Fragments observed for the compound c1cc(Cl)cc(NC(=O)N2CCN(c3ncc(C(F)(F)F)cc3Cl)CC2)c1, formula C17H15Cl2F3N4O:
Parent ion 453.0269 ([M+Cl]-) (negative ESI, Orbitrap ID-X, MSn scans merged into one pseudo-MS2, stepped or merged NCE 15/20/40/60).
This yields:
- 112.9850 = 11
- 194.9935 = 9 "C6H3ClF3N2-"
- 248.9593 = 10
- 264.0518 = 100 "C10H10ClF3N3-"
- 417.0496 = 20 "C17H14Cl2F3N4O-"
